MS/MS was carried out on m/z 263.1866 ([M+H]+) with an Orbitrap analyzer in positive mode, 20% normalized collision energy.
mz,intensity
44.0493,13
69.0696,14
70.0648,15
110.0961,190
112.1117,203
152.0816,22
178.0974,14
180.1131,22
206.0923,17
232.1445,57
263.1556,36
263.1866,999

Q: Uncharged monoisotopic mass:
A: 262.1794
Q: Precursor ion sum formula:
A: C14H23N4O+
Q: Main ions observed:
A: 232.1445 C13H18N3O+; 112.1117 C7H14N+; 110.0961 C7H12N+
Q: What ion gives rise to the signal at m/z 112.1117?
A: C7H14N+
Q: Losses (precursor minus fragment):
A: CH5N (methylamine) to 232.1445
Q: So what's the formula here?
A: C14H22N4O
Q: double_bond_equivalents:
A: 6
Q: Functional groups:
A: amide; primary amine; tertiary amine; pyridine; piperidine
Q: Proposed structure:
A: CC1CC(NC(=O)c2ccnc(CN)c2)CCN1C
